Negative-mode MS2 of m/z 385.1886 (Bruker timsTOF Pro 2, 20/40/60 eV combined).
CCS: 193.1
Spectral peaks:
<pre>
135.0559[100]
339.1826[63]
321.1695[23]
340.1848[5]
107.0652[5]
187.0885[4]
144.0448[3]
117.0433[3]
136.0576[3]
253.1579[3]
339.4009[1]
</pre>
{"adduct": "[M+HCOO]-", "candidate_formulas": "C19H24N4O2 (+1.4 ppm), C18H28O6 (+5.3 ppm), C11H29ClN8S (-6.0 ppm); 39 CHNOPSFCl formulas within 10 ppm", "formula": "C19H24N4O2", "fragments": "339.1826 C19H23N4O2-, 321.1695 C19H21N4O-, 187.0885 C11H11N2O-, 144.0448 C9H6NO-, 135.0559 C7H7N2O-", "groups": "amide; alcohol; aniline nitrogen; benzene ring; pyrrolidine; pyrazole", "smiles": "Cc1ccc(N2CCCC2)c(C(=O)NC2CC(O)C2n2cccn2)c1"}
